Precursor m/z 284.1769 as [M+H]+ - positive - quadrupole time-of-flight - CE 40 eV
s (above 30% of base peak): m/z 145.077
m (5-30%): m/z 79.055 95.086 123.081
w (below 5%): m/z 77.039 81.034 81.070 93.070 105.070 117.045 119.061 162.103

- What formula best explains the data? C17H21N3O
- Which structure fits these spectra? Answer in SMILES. Cc1cccc2nc(CNC(=O)C3C4CCCCC43)cn12
